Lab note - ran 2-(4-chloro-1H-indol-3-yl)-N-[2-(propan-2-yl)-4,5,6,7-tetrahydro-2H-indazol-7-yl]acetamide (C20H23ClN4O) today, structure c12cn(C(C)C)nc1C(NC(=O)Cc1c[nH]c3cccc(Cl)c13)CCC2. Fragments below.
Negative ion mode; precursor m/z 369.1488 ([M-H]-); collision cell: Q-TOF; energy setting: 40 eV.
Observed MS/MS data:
mzs <- c(144.046, 150.011, 164.027, 170.048, 207.033, 327.102, 333.172, 369.149)
intensities <- c(0.09, 0.07, 0.34, 0.09, 0.34, 0.15, 0.07, 1.00)
